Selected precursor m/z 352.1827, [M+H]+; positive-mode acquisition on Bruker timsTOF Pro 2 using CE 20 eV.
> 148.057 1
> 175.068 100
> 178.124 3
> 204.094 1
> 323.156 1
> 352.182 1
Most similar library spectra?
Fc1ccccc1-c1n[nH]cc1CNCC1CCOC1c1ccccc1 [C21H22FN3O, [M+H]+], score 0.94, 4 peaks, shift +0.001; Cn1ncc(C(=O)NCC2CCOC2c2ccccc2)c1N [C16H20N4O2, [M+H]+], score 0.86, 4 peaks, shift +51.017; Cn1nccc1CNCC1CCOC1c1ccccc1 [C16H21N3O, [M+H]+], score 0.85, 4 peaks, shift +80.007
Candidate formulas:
C12H25N5O7 (+0.1 ppm), C15H27ClF5N (+0.6 ppm), C21H22FN3O (+2.1 ppm); 41 CHNOPSFCl formulas within 10 ppm
Formula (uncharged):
C21H22FN3O
Main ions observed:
178.124 C11H16NO+; 175.068 C10H8FN2+
Enter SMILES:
Fc1ccc(-c2n[nH]cc2CNCC2CCOC2c2ccccc2)cc1
